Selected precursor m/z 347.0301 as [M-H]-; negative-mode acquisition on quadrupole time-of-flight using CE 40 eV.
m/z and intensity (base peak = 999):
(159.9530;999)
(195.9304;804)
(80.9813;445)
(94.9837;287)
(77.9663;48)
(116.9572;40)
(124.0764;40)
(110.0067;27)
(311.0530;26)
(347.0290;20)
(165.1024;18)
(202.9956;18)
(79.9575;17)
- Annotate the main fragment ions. 195.9304 C4H3ClNO2S2-; 159.9530 C4H2NO2S2-; 116.9572 C4H2ClS-; 80.9813 C4HS-; 77.9663 NO2S-
- Which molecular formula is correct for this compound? C13H17ClN2O3S2
- Substructures: amide; sulfonamide; thiophene; aryl chloride
- Propose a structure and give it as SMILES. O=C(NCCNS(=O)(=O)c1ccc(Cl)s1)C1CC1C1CC1
